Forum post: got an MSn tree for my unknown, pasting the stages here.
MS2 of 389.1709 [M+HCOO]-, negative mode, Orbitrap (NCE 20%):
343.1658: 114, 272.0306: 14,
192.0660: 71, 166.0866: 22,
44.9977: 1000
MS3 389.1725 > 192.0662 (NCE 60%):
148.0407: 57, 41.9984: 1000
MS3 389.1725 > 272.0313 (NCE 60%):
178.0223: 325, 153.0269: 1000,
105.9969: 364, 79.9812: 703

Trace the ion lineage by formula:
C20H25N2O6- -(C10H15NO3)-> C10H10NO3-
Question: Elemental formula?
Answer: C19H24N2O4
Question: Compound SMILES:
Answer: COc1cccc(C(O)CNC(=O)NC(C)c2cccc(OC)c2)c1
